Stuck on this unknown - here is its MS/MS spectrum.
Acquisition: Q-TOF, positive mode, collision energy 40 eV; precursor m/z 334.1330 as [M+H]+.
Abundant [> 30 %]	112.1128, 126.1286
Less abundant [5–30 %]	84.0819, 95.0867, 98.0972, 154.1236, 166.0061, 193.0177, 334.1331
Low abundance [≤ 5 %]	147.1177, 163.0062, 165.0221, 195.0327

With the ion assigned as [M+H]+, the free molecule has mass 334.1330 - 1.0073 = 333.1257.
Accurate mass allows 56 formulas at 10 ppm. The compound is C17H20ClN3O2 (+4.0 ppm, 9 rings plus double bonds).
What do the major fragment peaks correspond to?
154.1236 C9H16NO+, loss of C8H5ClN2O
126.1286 C8H16N+, loss of C9H5ClN2O2
112.1128 C7H14N+, loss of C10H7ClN2O2
95.0867 C7H11+, loss of C10H10ClN3O2
84.0819 C5H10N+, loss of C12H11ClN2O2; tetrahydropyridinium (piperidine type)
Annotated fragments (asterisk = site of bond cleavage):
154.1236 *CC(=O)N1CCCCC1CC
112.1128 *N1CCCCC1CC
95.0867 *CCCCC(*)CC
84.0819 *C1CCCCN1*
Match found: C17H20ClN3O2 / CCC1CCCCN1C(=O)Cn1cnc2ccc(Cl)cc2c1=O
